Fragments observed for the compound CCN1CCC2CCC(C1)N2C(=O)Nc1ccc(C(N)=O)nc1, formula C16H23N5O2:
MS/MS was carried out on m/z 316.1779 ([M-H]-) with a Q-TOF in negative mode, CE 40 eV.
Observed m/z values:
(93.045,4) C5H5N2-
(119.024,79) C6H3N2O-
(136.050,19) C6H6N3O-
(162.029,37) C7H4N3O2-
(273.171,50) C15H21N4O-
(316.178,100) C16H22N5O2-
Collision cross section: 181.5
